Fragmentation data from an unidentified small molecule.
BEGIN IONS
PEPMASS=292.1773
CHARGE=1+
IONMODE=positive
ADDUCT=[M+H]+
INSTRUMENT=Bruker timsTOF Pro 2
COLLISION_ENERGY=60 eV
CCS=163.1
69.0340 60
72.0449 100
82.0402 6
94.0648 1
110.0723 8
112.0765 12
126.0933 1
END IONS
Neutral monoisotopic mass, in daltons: 291.1695
Which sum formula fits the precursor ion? C14H22N5O2+
Annotate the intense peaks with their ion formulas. 112.0765 C6H10NO+; 72.0449 C3H6NO+; 69.0340 C4H5O+
Give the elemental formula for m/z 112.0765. C6H10NO+
m/z 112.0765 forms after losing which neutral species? C8H12N4O
Proposed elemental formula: C14H21N5O2
Equivalents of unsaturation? 7
Groups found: amide; lactam
Putative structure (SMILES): C1(C)CC(=O)NC(C(=O)NCCn2cnnc2C2CC2)C1
